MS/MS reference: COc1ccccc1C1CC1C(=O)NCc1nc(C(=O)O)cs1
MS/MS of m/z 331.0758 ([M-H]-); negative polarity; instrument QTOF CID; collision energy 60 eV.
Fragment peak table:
major, above 30% of base peak	70.9828 111.0021 113.0170
moderate, 5-30%	112.0121
CCS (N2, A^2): 188.5
